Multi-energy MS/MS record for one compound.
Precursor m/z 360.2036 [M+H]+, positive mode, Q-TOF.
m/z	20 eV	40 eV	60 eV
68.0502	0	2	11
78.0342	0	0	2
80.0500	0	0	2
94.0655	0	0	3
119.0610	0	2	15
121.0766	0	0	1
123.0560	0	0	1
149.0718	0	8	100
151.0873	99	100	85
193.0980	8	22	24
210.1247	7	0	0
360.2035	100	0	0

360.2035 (C18H26N5O3+) is most intense at low collision energy but is overtaken by 149.0718 (C8H9N2O+) at high collision energy.
Label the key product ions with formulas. 193.0980 C10H13N2O2+, 151.0873 C8H11N2O+, 149.0718 C8H9N2O+, 119.0610 C7H7N2+. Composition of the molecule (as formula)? C18H25N5O3. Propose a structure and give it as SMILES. COc1cc(C)nc(CCNC(=O)c2nn(C)c3c2CC(C)OC3C)n1.
